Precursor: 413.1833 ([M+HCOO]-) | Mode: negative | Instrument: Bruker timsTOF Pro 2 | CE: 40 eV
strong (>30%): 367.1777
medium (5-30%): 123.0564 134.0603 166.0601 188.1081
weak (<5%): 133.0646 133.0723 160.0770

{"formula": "C20H24N4O3", "smiles": "Cc1ccc(C(=O)NC2CCN(C(=O)c3cc(C(N)=O)cn3C)CC2)cc1"}
